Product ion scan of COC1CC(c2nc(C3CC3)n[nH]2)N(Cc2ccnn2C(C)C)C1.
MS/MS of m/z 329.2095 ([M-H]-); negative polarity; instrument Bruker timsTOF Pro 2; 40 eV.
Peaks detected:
mz_array: [121.0642, 158.0719, 160.0879, 173.0825, 207.1250, 295.1667, 297.1831, 329.2090]
intensity_array: [100, 35, 35, 42, 45, 26, 26, 26]
